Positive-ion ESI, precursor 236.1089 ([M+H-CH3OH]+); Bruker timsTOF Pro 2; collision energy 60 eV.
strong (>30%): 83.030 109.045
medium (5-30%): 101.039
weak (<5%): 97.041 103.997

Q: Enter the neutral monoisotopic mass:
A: 267.1271
Q: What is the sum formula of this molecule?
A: C14H18FNO3
Q: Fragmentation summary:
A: 109.045 C7H6F+; 101.039 C8H5+
Q: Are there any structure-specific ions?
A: 109.045 = fluorobenzyl
Q: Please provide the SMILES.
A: CC(C)(CNC(=O)Cc1cccc(F)c1)C(=O)OC
